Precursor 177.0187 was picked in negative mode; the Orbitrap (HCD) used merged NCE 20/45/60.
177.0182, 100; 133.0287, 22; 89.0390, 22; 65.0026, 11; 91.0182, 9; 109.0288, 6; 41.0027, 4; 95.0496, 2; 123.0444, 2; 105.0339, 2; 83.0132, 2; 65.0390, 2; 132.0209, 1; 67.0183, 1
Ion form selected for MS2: [M-H]-
MONOISOTOPIC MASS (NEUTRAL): 178.0266
Which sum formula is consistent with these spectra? C9H6O4
Report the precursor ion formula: C9H5O4-
Class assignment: Phenylpropanoids and polyketides / Coumarins and derivatives
Natural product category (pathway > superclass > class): Shikimates and Phenylpropanoids / Coumarins / Simple coumarins
Top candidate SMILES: c12cc(O)cc(O)c1ccc(=O)o2
Proper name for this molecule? 5,7-Dihydroxycoumarin
Natural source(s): Haplophyllum dauricum
